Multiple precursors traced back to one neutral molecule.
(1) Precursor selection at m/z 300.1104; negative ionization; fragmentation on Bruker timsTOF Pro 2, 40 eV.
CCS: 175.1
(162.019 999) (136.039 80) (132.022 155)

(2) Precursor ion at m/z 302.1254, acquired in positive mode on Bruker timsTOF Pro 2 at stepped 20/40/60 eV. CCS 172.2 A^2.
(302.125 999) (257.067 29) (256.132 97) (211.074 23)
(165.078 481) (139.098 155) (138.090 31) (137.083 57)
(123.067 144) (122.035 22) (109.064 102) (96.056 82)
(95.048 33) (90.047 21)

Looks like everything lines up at 301.1177 from 300.1104 as [M-H]-; 301.1181 from 302.1254 as [M+H]+ neutral.
formula: C14H15N5O3
fragments: from the [M+H]+ precursor, 256.132 C14H16N4O+; 165.078 C7H9N4O+; 139.098 C6H11N4+; 123.067 C5H7N4+; 96.056 C4H6N3+
name: N-[4-(dimethylamino)pyrimidin-5-yl]-2-(4-nitrophenyl)acetamide
smiles: CN(C)c1ncncc1NC(=O)Cc1ccc([N+](=O)[O-])cc1
